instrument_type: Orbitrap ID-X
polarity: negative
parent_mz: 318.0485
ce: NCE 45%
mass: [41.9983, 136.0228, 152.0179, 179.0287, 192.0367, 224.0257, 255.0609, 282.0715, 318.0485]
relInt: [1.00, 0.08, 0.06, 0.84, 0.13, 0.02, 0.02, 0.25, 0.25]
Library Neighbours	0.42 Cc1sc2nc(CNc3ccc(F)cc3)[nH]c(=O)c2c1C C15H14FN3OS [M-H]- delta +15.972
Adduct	[M-H]-
Formula	C15H14ClN3OS
Precursor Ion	C15H13ClN3OS-
Fragments	282.0715 C15H12N3OS-; 179.0287 C8H7N2OS-; 41.9983 CNO-
Neutral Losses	ClH (hydrogen chloride) to 282.0715
Diagnostic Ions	41.9983 = cyanate
Smiles	Cc1sc2nc(CNc3ccccc3Cl)[nH]c(=O)c2c1C
